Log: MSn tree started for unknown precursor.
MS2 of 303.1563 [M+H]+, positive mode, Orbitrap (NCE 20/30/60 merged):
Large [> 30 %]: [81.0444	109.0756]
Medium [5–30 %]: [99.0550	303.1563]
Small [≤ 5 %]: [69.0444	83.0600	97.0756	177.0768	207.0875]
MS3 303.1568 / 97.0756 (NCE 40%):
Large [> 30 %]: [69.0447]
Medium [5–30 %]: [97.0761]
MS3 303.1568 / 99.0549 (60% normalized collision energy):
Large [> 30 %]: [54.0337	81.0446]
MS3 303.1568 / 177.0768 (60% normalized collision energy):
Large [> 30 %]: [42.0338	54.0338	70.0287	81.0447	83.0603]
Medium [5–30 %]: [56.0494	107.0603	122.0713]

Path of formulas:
C14H19N6O2+, minus C9H10N4O2 gives C5H9N2+
C14H19N6O2+, minus C6H10N2O gives C8H9N4O+
formula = C14H18N6O2
smiles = CCn1nccc1CN(CCO)c1ncnc2onc(C)c12
